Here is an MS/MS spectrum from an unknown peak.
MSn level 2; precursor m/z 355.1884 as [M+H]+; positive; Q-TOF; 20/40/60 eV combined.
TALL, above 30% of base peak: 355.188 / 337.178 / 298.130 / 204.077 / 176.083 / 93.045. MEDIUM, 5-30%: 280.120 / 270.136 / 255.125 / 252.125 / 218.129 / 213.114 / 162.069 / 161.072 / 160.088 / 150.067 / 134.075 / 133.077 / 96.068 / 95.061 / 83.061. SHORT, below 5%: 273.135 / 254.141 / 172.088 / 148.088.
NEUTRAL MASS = 354.1804
PRECURSOR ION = C18H23N6O2+
FRAGMENTS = 337.178 C18H21N6O+, 298.130 C15H16N5O2+, 204.077 C10H10N3O2+, 176.083 C9H10N3O+, 93.045 C5H5N2+
NEUTRAL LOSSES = H2O (water) to 337.178
FORMULA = C18H22N6O2
RDBE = 11
GROUPS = amide; lactam; imidazole; pyrimidine
SMILES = Cc1ccnc(C(=O)NC2CCC(=O)N(C3CC3)C2c2nccn2C)n1
